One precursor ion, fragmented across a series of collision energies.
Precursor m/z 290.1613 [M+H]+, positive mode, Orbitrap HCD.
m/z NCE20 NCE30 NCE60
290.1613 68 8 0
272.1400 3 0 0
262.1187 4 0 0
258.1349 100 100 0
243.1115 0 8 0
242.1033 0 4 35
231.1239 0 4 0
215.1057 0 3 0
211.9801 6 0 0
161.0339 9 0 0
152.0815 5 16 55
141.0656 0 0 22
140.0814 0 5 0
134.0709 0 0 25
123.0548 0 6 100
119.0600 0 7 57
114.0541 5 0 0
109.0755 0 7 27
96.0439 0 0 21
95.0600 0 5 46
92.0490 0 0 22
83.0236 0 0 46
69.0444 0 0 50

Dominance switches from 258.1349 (C13H16N5O+) to 123.0548 (C6H7N2O+) across the collision energy range.
1. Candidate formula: C14H19N5O2
2. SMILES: COc1cc(C)nc(N2CC(OC)(c3ccnn3C)C2)n1
